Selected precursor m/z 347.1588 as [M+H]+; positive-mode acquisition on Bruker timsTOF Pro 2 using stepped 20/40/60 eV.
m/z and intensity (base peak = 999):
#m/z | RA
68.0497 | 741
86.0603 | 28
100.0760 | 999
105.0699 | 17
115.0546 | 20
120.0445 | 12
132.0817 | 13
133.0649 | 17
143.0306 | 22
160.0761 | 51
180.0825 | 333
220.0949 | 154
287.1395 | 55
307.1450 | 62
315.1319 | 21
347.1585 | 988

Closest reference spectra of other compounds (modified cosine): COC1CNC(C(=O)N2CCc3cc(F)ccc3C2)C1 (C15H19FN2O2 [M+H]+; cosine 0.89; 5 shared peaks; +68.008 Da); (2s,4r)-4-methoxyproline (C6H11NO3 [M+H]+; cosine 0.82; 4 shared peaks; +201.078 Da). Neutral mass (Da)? 346.1504. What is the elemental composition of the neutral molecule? C16H21F3N2O3. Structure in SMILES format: COC1CNC(C(=O)NC(C)COc2ccccc2C(F)(F)F)C1. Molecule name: (2R,4S)-4-methoxy-N-{1-[2-(trifluoromethyl)phenoxy]propan-2-yl}pyrrolidine-2-carboxamide.
